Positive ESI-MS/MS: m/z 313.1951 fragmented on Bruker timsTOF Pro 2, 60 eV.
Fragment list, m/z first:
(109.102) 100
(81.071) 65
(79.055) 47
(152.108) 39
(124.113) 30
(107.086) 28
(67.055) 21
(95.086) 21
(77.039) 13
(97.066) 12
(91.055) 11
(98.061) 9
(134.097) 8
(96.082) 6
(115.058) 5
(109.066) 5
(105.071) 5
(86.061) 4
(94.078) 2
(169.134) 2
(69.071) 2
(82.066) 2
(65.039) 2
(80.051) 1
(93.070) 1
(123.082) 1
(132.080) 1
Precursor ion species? [M+H]+. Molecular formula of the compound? C16H28N2O2S. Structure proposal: CSC1(CNC(=O)N2CCC3CCCCC32)CCOCC1.
